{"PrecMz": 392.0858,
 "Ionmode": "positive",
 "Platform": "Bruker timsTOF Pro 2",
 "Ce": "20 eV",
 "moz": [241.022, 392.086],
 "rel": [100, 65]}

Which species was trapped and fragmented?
[M+H]+
Which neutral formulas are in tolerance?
C14H24Cl2FNO4S (-0.5 ppm), C18H12F3N3O4 (+1.4 ppm), C17H17ClF3NO4 (-3.3 ppm), C11H23FN3O5PS2 (-4.0 ppm); 174 CHNOPSFCl formulas within 10 ppm
State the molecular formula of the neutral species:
C18H12F3N3O4
Product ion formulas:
241.022 C10H4F3N2O2+
Assign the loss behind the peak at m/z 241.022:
C8H9NO2
SMILES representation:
O=C(Nc1cccc2c1OCCO2)c1ccc(-c2noc(C(F)(F)F)n2)cc1
